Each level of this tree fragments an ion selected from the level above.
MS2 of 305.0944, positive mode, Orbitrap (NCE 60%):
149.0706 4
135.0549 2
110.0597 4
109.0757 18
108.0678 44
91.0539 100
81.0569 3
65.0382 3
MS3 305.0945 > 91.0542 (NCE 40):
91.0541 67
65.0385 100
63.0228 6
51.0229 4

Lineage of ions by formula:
C15H17N2O3S+ -(C8H10N2O3S)-> C7H7+
Question: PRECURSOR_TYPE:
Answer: [M+H]+
Question: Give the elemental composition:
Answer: C15H16N2O3S
Question: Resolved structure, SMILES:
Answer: Cc1ccnc(NC(=O)CS(=O)(=O)Cc2ccccc2)c1
Question: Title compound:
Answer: N-(4-Methyl-pyridin-2-yl)-2-phenylmethanesulfonyl-acetamide
